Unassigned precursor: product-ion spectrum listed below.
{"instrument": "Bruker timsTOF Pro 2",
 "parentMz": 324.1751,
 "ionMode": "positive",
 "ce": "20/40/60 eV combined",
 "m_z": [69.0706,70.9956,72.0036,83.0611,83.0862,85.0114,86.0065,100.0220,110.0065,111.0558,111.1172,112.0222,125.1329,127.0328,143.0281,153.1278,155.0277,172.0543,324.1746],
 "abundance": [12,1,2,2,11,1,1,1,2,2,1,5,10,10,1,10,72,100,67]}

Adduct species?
[M+H]+
What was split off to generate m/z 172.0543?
C10H16O
Suggest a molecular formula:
C16H25N3O2S
What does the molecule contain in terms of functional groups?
amide; thiazole
Structure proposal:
Cc1nc(CNC(=O)CC2CCCC(C)(C)C2)sc1C(N)=O
